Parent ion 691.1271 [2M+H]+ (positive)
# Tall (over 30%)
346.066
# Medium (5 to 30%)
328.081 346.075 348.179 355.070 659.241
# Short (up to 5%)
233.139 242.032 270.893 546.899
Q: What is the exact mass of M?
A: 345.0595
Q: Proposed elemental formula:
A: C13H13F2N3O4S
Q: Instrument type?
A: Bruker timsTOF Pro 2
Q: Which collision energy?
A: 20 eV
Q: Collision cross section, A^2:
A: 232.7
